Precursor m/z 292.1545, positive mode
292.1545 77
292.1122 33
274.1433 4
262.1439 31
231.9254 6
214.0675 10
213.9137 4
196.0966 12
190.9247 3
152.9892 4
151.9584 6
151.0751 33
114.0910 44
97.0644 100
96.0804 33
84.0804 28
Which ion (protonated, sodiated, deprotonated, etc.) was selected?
[M+H-H2O]+
What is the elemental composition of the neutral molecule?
C16H23NO5
Which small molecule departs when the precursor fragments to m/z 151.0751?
C7H11NO2
Compute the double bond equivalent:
6
What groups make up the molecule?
amide, alcohol, methoxy, benzene ring
What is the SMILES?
COc1ccc(CC(=O)NCC2(O)CCOCC2)cc1OC
Instrument:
Orbitrap ID-X
Which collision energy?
NCE 20%
